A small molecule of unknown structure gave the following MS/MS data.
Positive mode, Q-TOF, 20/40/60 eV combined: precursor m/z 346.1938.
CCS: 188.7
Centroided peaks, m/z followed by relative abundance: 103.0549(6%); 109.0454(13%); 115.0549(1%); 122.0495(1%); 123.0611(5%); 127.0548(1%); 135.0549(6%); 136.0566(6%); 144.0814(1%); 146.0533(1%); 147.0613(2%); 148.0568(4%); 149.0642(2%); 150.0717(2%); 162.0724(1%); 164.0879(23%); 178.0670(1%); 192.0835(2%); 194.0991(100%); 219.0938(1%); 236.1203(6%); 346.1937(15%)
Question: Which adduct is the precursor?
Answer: [M+H]+
Question: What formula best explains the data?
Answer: C19H24FN3O2
Question: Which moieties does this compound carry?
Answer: tertiary amine, benzene ring, morpholine, aryl fluoride
Question: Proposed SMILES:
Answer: Fc1ccccc1C1CN(Cc2noc(C3CCCCC3)n2)CCO1
